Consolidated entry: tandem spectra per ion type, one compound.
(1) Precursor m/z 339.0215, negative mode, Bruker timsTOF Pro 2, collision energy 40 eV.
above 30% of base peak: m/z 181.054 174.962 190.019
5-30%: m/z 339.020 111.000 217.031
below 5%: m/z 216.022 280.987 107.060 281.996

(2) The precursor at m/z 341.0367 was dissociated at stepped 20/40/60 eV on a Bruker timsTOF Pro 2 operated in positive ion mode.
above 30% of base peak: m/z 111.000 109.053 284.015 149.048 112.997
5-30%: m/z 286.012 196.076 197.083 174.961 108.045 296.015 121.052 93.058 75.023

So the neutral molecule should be 340.0288 from 339.0215 as [M-H]-; 340.0294 from 341.0367 as [M+H]+.
Which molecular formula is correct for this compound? C14H13ClN2O4S. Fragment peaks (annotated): from the [M+H]+ precursor, 296.015 C13H11ClNO3S+; 284.015 C12H11ClNO3S+; 174.961 C6H4ClO2S+; 111.000 C6H4Cl+; 108.045 C6H6NO+. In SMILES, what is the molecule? NC(=O)COc1cccc(NS(=O)(=O)c2ccc(Cl)cc2)c1.
